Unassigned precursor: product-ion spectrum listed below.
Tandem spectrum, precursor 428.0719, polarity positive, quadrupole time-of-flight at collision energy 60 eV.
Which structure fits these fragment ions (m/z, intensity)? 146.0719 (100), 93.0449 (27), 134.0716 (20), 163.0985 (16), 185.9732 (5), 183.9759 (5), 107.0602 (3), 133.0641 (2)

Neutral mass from [M+H]+: 428.0719 - 1.0073 = 427.0646 Da.
The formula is C19H18BrN5O2 (+0.6 ppm, RDBE 13).
Which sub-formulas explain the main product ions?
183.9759 C7H7BrN+, loss of C12H12N4O2
163.0985 C8H11N4+, loss of C11H8BrNO2
146.0719 C8H8N3+, loss of C11H11BrN2O2
134.0716 C7H8N3+, loss of C12H11BrN2O2
93.0449 C5H5N2+, loss of C14H14BrN3O2
Substructures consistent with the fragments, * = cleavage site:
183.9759 *CN(*)c1ccc(Br)cc1
163.0985 *NCCc1nnc2ccccn12
146.0719 *CCc1nnc2ccccn12
134.0716 *Cc1nnc2ccccn12
Candidate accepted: O=C(NCCc1nnc2ccccn12)C1CC(=O)N(c2ccc(Br)cc2)C1, C19H18BrN5O2.
